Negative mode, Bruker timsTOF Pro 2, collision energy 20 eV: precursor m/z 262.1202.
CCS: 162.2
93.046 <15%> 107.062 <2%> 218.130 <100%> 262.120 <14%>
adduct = [M-H]-
candidate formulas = C13H17N3O3 (+1.8 ppm), C11H19F2N3S (+2.7 ppm), C8H17F4N3O2 (+6.8 ppm), C11H14FN7 (-7.6 ppm); 11 CHNOPSFCl formulas within 10 ppm
formula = C13H17N3O3
precursor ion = C13H16N3O3-
fragments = 218.130 C12H16N3O-, 93.046 C5H5N2-
smiles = Cc1nccnc1C(=O)N1CCCCC1CC(=O)O
